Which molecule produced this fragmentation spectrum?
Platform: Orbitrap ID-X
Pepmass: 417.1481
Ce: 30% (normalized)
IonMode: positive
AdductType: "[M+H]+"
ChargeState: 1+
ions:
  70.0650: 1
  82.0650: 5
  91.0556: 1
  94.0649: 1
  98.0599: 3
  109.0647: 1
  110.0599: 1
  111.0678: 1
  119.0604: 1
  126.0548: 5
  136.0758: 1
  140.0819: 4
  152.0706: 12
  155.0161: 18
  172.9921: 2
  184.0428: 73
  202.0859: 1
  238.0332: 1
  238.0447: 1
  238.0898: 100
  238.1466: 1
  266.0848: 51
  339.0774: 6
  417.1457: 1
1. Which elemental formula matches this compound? C21H24N2O5S
2. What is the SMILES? Cc1ccc(S(=O)(=O)N2CCC(C(=O)Nc3ccc4c(c3)OCCO4)CC2)cc1
